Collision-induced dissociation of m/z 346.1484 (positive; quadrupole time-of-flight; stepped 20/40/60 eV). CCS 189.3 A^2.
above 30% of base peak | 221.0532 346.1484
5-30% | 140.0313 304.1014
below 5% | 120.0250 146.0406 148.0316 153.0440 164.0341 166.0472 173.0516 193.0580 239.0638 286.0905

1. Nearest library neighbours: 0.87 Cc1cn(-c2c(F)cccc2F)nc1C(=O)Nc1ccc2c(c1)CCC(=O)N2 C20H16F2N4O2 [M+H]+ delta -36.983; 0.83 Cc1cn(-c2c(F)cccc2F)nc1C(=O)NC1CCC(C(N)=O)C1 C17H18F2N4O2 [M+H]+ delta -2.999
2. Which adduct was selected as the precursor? [M+H]+
3. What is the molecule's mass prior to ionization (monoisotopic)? 345.1401
4. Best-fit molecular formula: C17H17F2N5O
5. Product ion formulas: 304.1014 C14H12F2N5O+; 221.0532 C11H7F2N2O+
6. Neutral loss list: C3H6 (propene) to 304.1014
7. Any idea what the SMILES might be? Cc1cn(-c2c(F)cccc2F)nc1C(=O)Nc1cnn(C(C)C)c1
